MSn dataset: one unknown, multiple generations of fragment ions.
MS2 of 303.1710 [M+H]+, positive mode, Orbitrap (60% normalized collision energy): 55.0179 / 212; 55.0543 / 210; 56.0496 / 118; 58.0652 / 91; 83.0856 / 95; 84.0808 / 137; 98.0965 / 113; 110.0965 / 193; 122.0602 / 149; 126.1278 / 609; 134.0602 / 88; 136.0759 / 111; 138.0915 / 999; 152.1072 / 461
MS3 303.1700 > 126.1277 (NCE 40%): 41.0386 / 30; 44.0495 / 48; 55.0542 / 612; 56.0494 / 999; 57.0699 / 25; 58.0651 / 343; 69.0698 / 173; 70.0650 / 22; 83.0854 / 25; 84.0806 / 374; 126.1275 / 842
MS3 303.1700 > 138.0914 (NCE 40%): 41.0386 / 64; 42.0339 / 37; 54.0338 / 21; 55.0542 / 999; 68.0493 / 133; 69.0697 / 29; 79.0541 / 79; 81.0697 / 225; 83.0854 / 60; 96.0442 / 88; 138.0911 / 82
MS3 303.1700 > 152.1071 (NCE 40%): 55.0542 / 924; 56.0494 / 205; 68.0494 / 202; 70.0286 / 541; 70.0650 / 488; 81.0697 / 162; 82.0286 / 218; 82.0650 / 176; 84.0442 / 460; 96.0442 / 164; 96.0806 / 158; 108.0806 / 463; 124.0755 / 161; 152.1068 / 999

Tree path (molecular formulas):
C17H23N2O3+ -(C9H7NO3)-> C8H16N+
C17H23N2O3+ -(C9H11NO2)-> C8H12NO+
C17H23N2O3+ -(C8H9NO2)-> C9H14NO+
Molecular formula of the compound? C17H22N2O3
Structure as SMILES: COc1ccc(N2C(=O)CC(N3CCC(C)CC3)C2=O)cc1
